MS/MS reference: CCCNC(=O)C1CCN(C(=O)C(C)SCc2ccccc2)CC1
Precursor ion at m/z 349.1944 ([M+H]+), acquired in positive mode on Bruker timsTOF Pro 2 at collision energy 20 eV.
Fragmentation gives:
91.055	14
112.076	13
117.071	3
151.058	8
153.139	8
169.135	3
171.150	88
349.195	100
CCS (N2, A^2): 183.6
